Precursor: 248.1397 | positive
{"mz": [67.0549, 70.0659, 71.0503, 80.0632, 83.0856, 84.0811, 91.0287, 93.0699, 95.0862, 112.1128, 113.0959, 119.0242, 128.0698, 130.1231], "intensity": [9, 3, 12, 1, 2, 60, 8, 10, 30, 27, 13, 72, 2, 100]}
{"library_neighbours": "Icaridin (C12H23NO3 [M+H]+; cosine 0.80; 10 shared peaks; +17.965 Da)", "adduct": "[M+H]+", "neutral_mass": "247.1321", "candidate_formulas": "C13H17N3O2 (+1.4 ppm), C11H22NO3P (-5.3 ppm), C8H17F4N3O (+6.7 ppm); 6 CHNOPSFCl formulas within 10 ppm", "formula": "C13H17N3O2", "fragments": "130.1231 C7H16NO+, 119.0242 C6H3N2O+, 112.1128 C7H14N+, 95.0862 C7H11+, 84.0811 C5H10N+", "smiles": "N#Cc1c[nH]c(C(=O)N2CCCCC2CCO)c1", "instrument": "Bruker timsTOF Pro 2", "collision_energy": "40 eV", "ccs": "160.1"}
